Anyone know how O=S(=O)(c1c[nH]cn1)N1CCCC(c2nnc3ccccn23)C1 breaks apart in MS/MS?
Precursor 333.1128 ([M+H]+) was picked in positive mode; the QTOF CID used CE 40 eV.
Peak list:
ms2:
  - [93.0455, 4]
  - [120.0565, 18, "C6H6N3+"]
  - [130.9919, 4, "C3H3N2O2S+"]
  - [133.0640, 4]
  - [134.0717, 5, "C7H8N3+"]
  - [146.0721, 31, "C8H8N3+"]
  - [158.0722, 5, "C9H8N3+"]
  - [159.0778, 5]
  - [160.0877, 5, "C9H10N3+"]
  - [172.0879, 40, "C10H10N3+"]
  - [174.1032, 57, "C10H12N3+"]
  - [186.1035, 22, "C11H12N3+"]
  - [201.1144, 8, "C11H13N4+"]
  - [203.1303, 100, "C11H15N4+"]
  - [265.0766, 19, "C11H13N4O2S+"]
  - [333.1143, 25, "C14H17N6O2S+"]
Ion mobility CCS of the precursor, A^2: 170.7
